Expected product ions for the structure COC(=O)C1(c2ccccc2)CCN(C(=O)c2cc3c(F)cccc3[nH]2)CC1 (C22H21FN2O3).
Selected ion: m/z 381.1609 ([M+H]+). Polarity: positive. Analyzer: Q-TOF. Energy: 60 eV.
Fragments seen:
m/z  intensité [%]
91.055  10
107.030  73
128.063  15
131.087  9
134.041  77
148.056  7
160.112  15
162.036  100
